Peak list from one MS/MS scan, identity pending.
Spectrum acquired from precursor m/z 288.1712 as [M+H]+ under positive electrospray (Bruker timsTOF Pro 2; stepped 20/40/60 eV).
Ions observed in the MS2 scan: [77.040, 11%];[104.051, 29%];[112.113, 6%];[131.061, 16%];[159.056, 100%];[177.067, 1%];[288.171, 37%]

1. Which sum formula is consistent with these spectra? C16H21N3O2
2. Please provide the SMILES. Cc1cc(C(=O)N2CCCC(C)(CO)C2)c2n[nH]cc2c1
